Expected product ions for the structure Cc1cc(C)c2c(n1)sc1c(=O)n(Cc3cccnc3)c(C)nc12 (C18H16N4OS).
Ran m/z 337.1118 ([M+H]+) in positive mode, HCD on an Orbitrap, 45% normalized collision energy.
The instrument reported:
strong (>30%): 92.0491 [C6H6N+]
medium (5-30%): 337.1114 [C18H17N4OS+] 319.0997 [C18H15N4S+] 245.0616 [C12H11N3OS+] 230.0748 [C12H12N3S+] 217.0668 [C11H11N3S+] 166.0858 93.0569 [C6H7N+]
